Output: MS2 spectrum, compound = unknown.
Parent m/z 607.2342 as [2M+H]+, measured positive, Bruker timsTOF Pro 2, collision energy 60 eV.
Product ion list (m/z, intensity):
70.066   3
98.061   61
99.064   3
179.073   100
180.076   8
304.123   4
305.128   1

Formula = C14H14FN5O2
Smiles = O=C(Nc1ccc(-c2nc[nH]n2)cc1F)C1CCCC(=O)N1
